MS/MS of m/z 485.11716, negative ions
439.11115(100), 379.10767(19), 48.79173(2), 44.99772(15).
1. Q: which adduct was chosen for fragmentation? [M+HCOO]-
2. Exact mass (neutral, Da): 440.1188
3. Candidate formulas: C18H24N4O5S2 (+0.3 ppm), C21H21ClN6OS (+0.8 ppm), C18H28Cl2FN2O3P (-2.1 ppm); 148 CHNOPSFCl formulas within 5 ppm
4. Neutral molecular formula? C18H24N4O5S2
5. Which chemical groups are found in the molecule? amide, methoxy, sulfonamide, thioether, benzene ring, pyrazole
6. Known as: N-(3,5-DIMETHOXYPHENYL)-1-ETHYL-3-(THIOMORPHOLINE-4-SULFONYL)-1H-PYRAZOLE-4-CARBOXAMIDE
7. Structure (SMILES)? c1c(OC)cc(NC(=O)c2cn(CC)nc2S(=O)(=O)N2CCSCC2)cc1OC
8. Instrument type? Orbitrap ID-X
9. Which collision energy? NCE 15
